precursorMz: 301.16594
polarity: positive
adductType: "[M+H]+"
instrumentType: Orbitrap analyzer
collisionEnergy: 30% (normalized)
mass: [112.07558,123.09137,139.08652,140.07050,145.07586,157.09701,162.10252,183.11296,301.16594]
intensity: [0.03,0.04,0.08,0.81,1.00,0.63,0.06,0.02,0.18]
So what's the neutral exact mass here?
300.1586
Molecular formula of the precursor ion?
C16H21N4O2+
Fragment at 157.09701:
C7H13N2O2+
Loss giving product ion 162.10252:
C7H9NO2
Molecular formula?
C16H20N4O2
Equivalents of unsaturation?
9
Which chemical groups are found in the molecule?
amide; lactam; benzene ring; imidazole
Propose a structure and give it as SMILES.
C(C)(NC(=O)C1CCN(C)C(=O)C1)c1nc2ccccc2[nH]1
